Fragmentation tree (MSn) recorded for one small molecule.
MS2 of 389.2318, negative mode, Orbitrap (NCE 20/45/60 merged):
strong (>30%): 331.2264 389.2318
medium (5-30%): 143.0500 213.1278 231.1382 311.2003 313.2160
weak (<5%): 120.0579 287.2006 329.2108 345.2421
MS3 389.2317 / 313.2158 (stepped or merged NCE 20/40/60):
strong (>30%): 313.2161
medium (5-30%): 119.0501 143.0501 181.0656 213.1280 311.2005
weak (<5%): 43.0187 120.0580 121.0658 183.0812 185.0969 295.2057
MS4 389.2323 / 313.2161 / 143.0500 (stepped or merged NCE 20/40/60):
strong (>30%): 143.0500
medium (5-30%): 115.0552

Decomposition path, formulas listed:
C23H33O5-, minus C2H4O3 gives C21H29O2-, minus C11H22O gives C10H7O-
Question: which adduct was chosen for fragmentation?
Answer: [M-H]-
Question: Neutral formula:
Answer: C23H34O5
Question: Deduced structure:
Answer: CCCCCC(O)CCC1C(O)CC2Cc3c(cccc3OCC(=O)O)CC21
Question: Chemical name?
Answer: Treprostinil
